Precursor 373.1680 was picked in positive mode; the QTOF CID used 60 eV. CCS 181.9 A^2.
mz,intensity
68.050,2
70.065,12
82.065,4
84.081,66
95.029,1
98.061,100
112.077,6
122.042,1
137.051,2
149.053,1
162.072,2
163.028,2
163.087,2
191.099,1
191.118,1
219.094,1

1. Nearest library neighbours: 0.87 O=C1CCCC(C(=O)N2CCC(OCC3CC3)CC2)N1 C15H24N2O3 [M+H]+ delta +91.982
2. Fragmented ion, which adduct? [M+H]+
3. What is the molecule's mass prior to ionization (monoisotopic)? 372.1598
4. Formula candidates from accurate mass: C14H24F4N4OS (+0.1 ppm), C10H23F2N8O3P (+2.3 ppm), C19H21FN4O3 (+2.6 ppm), C19H30ClO3P (-3.7 ppm); 81 CHNOPSFCl formulas within 10 ppm
5. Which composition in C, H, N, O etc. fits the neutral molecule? C19H21FN4O3
6. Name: (6R)-6-{3-[3-(4-fluorophenyl)-1,2,4-oxadiazol-5-yl]piperidine-1-carbonyl}piperidin-2-one
7. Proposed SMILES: O=C1CCCC(C(=O)N2CCCC(c3nc(-c4ccc(F)cc4)no3)C2)N1
